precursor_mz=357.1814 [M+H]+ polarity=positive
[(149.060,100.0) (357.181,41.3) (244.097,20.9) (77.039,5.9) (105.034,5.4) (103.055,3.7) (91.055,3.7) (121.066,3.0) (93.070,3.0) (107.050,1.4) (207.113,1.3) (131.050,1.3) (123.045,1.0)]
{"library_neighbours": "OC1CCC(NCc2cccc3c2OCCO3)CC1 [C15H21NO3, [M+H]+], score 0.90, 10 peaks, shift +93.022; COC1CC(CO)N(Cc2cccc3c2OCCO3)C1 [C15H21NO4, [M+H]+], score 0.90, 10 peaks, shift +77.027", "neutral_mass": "356.1736", "formula": "C20H24N2O4", "smiles": "COC1CC(COc2cccnc2)N(Cc2cccc3c2OCCO3)C1", "name": "3-{[(2S,4R)-1-[(2,3-dihydro-1,4-benzodioxin-5-yl)methyl]-4-methoxypyrrolidin-2-yl]methoxy}pyridine", "instrument": "Bruker timsTOF Pro 2", "collision_energy": "20/40/60 eV combined", "ccs": "179.8"}
